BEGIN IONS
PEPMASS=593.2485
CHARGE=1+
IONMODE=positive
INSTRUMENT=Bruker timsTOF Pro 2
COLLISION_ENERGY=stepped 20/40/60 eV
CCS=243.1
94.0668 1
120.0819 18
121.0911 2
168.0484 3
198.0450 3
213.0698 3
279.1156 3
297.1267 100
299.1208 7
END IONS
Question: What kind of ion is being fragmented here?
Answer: [2M+H]+
Question: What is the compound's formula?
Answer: C14H20N2O3S
Question: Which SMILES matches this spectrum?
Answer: CN(C)c1cccc(S(=O)(=O)N2CC(O)(C3CC3)C2)c1
